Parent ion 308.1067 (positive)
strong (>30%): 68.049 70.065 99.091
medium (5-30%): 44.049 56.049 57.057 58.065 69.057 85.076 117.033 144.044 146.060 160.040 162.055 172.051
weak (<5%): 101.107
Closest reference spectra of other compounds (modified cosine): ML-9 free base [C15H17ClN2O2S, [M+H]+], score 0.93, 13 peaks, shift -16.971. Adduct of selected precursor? [M+H]+. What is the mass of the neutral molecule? 307.0991. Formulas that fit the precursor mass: C12H11F2N7O (+0.4 ppm), C8H16F3N3O6 (+1.0 ppm), C14H17N3O3S (+1.2 ppm), C9H18ClN7OS (+4.0 ppm); 25 CHNOPSFCl formulas within 5 ppm. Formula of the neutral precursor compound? C14H17N3O3S. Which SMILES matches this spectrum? O=c1[nH]ccc2c(S(=O)(=O)N3CCCNCC3)cccc12. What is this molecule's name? Hydroxyfasudil. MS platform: Orbitrap ID-X. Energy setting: 60% (normalized).
